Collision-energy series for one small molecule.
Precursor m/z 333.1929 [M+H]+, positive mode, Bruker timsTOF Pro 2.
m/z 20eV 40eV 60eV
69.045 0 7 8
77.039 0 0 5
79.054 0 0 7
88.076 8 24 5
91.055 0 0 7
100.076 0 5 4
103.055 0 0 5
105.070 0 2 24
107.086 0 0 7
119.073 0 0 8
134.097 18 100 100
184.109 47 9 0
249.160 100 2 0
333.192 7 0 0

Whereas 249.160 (C14H21N2O2+) is the most intense fragment under gentle conditions, 134.097 (C9H12N+) prevails under harsh ones.
1. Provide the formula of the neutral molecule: C17H24N4O3
2. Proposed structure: COCCN(CC(=O)Nc1cccc(C)c1C)Cc1nc(C)no1
